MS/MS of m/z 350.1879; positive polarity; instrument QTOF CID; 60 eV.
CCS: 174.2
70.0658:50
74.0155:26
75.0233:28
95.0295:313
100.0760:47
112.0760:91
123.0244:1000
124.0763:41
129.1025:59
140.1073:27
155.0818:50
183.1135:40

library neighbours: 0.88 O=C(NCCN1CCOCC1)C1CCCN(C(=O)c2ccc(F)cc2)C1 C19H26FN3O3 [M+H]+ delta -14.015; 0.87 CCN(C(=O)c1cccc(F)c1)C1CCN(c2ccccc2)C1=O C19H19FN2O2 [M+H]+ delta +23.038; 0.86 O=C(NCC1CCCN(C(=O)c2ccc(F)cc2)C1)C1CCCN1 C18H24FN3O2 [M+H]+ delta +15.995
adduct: [M+H]+
formula: C18H24FN3O3
smiles: O=C(NCCC(=O)N1CCC(N2CCOCC2)C1)c1ccc(F)cc1
